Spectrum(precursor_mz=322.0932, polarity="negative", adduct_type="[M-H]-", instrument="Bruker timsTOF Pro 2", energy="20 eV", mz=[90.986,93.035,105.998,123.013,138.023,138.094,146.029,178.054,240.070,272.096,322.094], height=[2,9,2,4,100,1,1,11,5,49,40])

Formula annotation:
C13H19F2NO4S
What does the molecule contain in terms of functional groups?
methoxy; sulfonamide; benzene ring
Connectivity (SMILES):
CCC(NS(=O)(=O)CCOC)c1ccccc1OC(F)F
